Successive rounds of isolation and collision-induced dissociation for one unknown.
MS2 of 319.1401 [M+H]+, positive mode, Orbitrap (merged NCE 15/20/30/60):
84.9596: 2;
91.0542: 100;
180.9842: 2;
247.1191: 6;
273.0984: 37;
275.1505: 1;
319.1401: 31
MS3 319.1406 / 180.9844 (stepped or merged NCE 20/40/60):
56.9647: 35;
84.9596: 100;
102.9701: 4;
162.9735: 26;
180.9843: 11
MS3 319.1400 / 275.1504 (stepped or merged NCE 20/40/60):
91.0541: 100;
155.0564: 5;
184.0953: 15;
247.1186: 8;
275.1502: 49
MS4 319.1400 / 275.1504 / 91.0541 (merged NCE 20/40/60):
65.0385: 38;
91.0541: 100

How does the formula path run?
C15H19N4O4+, minus CO2 gives C14H19N4O2+, minus C7H12N4O2 gives C7H7+
1. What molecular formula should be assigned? C15H18N4O4
2. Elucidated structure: CCOC(=O)N(C)c1c(N)n(Cc2ccccc2)c(=O)[nH]c1=O
3. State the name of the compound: ethyl 6-amino-1-benzyl-2,4-dioxo-1,2,3,4-tetrahydro-5-pyrimidinyl(methyl)carbamate
